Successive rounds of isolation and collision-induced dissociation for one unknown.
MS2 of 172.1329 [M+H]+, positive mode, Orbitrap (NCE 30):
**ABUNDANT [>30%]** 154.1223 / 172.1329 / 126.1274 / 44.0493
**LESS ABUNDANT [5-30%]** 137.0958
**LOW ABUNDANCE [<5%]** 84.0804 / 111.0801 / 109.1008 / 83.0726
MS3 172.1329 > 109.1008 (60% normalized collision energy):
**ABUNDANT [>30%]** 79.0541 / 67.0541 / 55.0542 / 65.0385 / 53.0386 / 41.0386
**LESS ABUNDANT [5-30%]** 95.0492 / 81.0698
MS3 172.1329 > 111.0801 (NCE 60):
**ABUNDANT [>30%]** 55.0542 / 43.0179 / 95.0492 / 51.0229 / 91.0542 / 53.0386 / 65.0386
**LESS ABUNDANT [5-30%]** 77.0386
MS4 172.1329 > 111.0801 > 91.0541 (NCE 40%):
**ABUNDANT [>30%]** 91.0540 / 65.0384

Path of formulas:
C9H18NO2+ -(CH5NO2)-> C8H13+
C9H18NO2+ -(C2H7NO)-> C7H11O+ -(H4O)-> C7H7+
- Give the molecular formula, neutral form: C9H17NO2
- Translate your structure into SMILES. CC(C)(C(=O)O)C1CCCNC1
